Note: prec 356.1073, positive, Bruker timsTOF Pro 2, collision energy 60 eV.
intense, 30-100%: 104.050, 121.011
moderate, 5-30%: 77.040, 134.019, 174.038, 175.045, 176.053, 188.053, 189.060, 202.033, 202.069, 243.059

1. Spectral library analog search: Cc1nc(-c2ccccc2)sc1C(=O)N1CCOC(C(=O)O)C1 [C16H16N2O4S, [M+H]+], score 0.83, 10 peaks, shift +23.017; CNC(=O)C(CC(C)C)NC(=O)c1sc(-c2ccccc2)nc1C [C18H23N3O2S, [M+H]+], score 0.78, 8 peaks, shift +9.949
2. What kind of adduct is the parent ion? [M+H]+
3. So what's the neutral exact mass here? 355.0991
4. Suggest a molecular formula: C18H17N3O3S
5. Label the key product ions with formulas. 243.059 C13H11N2OS+; 176.053 C10H10NS+; 175.045 C10H9NS+; 174.038 C10H8NS+; 77.040 C6H5+
6. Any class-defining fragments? 77.040 = phenyl
7. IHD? 12
8. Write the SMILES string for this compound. Cc1nc(-c2ccccc2)sc1C(=O)N(C1CC1)C1CC(=O)NC1=O
9. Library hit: N-cyclopropyl-N-(2,5-dioxopyrrolidin-3-yl)-4-methyl-2-phenyl-1,3-thiazole-5-carboxamide
